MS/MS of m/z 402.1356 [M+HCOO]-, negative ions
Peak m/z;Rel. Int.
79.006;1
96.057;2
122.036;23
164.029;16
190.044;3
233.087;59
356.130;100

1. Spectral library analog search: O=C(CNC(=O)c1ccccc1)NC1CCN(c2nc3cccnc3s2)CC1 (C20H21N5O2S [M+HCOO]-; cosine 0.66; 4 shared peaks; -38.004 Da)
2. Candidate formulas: C16H19N7OS (+0.6 ppm), C11H22F2N5O4P (-1.0 ppm), C17H24ClNO5 (+8.7 ppm); 70 CHNOPSFCl formulas within 10 ppm
3. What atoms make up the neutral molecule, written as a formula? C16H19N7OS
4. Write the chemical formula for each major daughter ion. 356.130 C16H18N7OS-, 233.087 C11H13N4S-, 164.029 C7H6N3S-, 122.036 C5H4N3O-
5. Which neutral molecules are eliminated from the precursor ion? CH2O2 (formic acid from the adduct) to 356.130
6. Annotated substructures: amide, piperazine, thiophene, pyrimidine
7. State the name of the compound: 2-(1-methyl-1H-1,2,3-triazol-5-yl)-1-(4-{6-methylthieno[2,3-d]pyrimidin-4-yl}piperazin-1-yl)ethan-1-one
8. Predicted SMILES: c1(N2CCN(C(=O)Cc3cnnn3C)CC2)ncnc2sc(C)cc12
9. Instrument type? Bruker timsTOF Pro 2
10. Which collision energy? 20/40/60 eV combined
11. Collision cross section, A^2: 195.0
